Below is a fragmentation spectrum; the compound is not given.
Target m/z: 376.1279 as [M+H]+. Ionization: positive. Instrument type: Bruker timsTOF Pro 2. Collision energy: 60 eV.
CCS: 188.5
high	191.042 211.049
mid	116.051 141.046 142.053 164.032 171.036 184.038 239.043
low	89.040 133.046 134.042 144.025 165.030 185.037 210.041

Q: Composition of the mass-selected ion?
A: C19H17F3N3O2+
Q: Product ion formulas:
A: 239.043 C11H6F3N2O+, 211.049 C10H6F3N2+, 210.041 C10H5F3N2+
Q: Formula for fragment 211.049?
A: C10H6F3N2+
Q: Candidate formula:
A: C19H16F3N3O2
Q: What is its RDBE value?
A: 12
Q: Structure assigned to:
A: N-(2-methoxy-5-methylphenyl)-3-[3-(trifluoromethyl)-1H-pyrazol-1-yl]benzamide
Q: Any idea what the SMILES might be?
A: O(C)c1ccc(C)cc1NC(=O)c1cccc(-n2ccc(C(F)(F)F)n2)c1
